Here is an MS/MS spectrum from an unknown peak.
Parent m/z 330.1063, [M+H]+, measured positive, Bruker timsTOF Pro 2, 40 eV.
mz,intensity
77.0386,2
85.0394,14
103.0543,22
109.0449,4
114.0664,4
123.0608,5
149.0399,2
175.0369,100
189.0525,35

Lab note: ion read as [M+H]+, so M = 330.1063 - 1.0073 = 329.0990 Da.
Formula: C14H14F3N3O3, +0.9 ppm, RDBE 8 (one of 62 candidates at 10 ppm).
Interpreting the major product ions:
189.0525 C9H8F3O+, loss of C5H7N3O2
175.0369 C8H6F3O+, loss of C6H9N3O2
114.0664 C4H8N3O+, loss of C10H7F3O2
103.0543 C8H7+, loss of C6H8F3N3O3
85.0394 C3H5N2O+, loss of C11H10F3NO2
Each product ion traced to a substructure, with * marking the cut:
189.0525 *CCc1ccc(OC(F)(F)F)cc1
175.0369 *Cc1ccc(OC(F)(F)F)cc1
114.0664 *NCc1nc(C)no1
103.0543 *CCc1ccc(*)cc1
Our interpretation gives N-[(3-methyl-1,2,4-oxadiazol-5-yl)methyl]-3-[4-(trifluoromethoxy)phenyl]propanamide (C14H14F3N3O3): FC(F)(F)Oc1ccc(CCC(=O)NCc2nc(C)no2)cc1
